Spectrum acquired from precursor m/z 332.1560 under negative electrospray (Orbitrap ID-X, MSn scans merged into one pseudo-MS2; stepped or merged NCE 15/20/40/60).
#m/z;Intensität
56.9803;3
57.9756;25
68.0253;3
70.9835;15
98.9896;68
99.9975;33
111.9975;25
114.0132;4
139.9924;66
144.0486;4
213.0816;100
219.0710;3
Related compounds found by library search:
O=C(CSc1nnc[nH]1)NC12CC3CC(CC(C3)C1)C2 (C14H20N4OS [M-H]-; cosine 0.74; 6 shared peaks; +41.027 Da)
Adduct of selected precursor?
[M-H]-
Formulas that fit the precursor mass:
C8H25ClFN9S (+2.0 ppm), C14H28N3O2PS (-2.1 ppm), C16H23N5OS (+2.8 ppm); 18 CHNOPSFCl formulas within 5 ppm
Which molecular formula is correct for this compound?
C16H23N5OS
Q: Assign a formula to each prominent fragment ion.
213.0816 C8H13N4OS-, 139.9924 C4H2N3OS-, 99.9975 C2H2N3S-, 98.9896 C2HN3S-, 57.9756 CNS-
In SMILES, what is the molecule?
Cc1ccc(CNn2cnnc2SCC(=O)NC(C)(C)C)cc1
